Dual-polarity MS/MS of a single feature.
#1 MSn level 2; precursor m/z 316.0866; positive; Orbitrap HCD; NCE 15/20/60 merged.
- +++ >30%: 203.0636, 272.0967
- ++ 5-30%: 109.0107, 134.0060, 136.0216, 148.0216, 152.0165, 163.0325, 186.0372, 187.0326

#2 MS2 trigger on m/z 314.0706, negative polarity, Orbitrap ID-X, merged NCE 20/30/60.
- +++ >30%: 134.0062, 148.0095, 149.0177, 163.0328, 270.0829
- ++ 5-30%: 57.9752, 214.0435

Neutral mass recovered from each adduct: 315.0793 from 316.0866 as [M+H]+; 315.0779 from 314.0706 as [M-H]-.
- Molecular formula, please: C14H13N5O2S
- Determine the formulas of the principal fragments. from the [M+H]+ precursor, 272.0967 C13H14N5S+; 203.0636 C11H11N2S+; 163.0325 C8H7N2S+; 136.0216 C7H6NS+; 134.0060 C7H4NS+
- Candidate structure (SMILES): O=C(O)c1cn(C2CCN(c3nc4ccccc4s3)C2)nn1
